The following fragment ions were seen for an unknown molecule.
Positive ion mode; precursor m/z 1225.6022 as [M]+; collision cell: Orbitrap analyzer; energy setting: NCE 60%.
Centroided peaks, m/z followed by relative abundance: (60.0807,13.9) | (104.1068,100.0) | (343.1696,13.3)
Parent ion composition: C63H85N8O17+. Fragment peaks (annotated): 343.1696 C24H23O2+, 104.1068 C5H14NO+, 60.0807 C3H10N+. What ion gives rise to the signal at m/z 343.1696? C24H23O2+. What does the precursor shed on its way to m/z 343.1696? C39H62N8O15. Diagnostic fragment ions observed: 104.1068 = choline, 60.0807 = protonated trimethylamine. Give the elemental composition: C63H85N8O17+. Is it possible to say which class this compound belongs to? Carboxylic acids and derivatives. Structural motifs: amide, lactam, phenol, alcohol, quaternary ammonium, benzene ring, pyrrolidine. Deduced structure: c1cc(-c2ccc(-c3ccc(OCCCCC)cc3)cc2)ccc1C(=O)NC1CC(O)C(OCC[N+](C)(C)C)NC(=O)C2C(O)C(C)CN2C(=O)C(C(C)O)NC(=O)C(C(O)C(O)c2ccc(O)cc2)NC(=O)C2CC(O)CN2C(=O)C(C(C)O)NC1=O. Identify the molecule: Rezafungin.
